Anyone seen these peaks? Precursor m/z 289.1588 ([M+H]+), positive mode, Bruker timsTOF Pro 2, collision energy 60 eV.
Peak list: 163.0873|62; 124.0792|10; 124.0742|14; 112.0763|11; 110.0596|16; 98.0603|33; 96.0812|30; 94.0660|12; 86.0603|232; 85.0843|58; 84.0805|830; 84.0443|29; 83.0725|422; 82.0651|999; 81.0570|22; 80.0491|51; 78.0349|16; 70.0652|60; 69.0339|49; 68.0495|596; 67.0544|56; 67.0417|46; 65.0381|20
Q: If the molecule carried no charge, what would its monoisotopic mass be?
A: 288.1508
Q: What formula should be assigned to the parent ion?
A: C13H25N2O3S+
Q: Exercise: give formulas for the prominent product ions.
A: 84.0805 C5H10N+; 82.0651 C5H8N+; 68.0495 C4H6N+
Q: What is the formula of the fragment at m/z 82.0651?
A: C5H8N+
Q: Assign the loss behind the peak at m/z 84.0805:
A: C8H15NO3S
Q: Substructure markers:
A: 84.0805 = tetrahydropyridinium (piperidine type), 70.0652 = pyrrolinium (proline/pyrrolidine immonium)
Q: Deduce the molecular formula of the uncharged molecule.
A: C13H24N2O3S
Q: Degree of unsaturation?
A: 3
Q: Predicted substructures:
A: lactam, sulfonamide, piperidine
Q: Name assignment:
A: 1-[1-(butane-1-sulfonyl)piperidin-3-yl]pyrrolidin-2-one
Q: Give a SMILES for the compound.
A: CCCCS(=O)(=O)N1CCCC(N2CCCC2=O)C1
